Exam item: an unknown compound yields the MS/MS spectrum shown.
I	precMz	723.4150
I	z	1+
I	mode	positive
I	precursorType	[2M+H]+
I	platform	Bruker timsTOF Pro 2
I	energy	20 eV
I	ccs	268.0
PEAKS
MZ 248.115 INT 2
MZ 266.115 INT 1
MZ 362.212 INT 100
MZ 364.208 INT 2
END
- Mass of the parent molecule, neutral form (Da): 361.2035
- Precursor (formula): C32H63N6O8S2+
- What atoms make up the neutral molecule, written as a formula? C16H31N3O4S
- Hydrogen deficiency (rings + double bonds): 3
- Propose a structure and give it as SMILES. NS(=O)(=O)CC1CCN(C(=O)NCCOC2CCCCCC2)CC1
- What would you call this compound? N-[2-(cycloheptyloxy)ethyl]-4-(sulfamoylmethyl)piperidine-1-carboxamide
